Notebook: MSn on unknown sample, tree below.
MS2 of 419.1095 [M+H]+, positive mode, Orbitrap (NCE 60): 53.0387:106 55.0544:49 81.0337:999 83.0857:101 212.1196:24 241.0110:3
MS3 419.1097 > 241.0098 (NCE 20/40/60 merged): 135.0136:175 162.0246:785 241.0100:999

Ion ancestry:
C20H23N2O4S2+ -(C11H14O2)-> C9H9N2O2S2+
FORMULA	C20H22N2O4S2
SMILES	CS(=O)(=O)c1ccc2nc(N(Cc3ccco3)C(=O)C3CCCCC3)sc2c1
